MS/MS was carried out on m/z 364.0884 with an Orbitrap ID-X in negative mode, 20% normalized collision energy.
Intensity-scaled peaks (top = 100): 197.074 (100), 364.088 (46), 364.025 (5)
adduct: [M-H]-
formula: C17H20ClN3O2S
groups: amide; benzene ring; thiazole; aryl chloride
smiles: Cc1ccc(NC(=O)Cc2csc(NC(=O)C(C)(C)C)n2)cc1Cl
